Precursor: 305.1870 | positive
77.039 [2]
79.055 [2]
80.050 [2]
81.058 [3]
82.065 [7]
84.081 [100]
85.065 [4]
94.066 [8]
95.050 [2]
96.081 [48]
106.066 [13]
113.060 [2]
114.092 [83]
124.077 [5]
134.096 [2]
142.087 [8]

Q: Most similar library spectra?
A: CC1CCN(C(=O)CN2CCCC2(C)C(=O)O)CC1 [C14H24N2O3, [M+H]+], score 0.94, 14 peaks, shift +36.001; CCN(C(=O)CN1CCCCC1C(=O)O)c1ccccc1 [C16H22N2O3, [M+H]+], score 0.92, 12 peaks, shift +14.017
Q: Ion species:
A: [M+H]+
Q: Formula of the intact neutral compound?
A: C17H24N2O3
Q: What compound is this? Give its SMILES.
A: C(=O)(O)C1(C)CCCN1CC(=O)N(c1ccccc1)C(C)C
Q: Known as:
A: 2-methyl-1-{[phenyl(propan-2-yl)carbamoyl]methyl}pyrrolidine-2-carboxylic acid
Q: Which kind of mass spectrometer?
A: Bruker timsTOF Pro 2
Q: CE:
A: 60 eV
Q: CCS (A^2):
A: 173.2
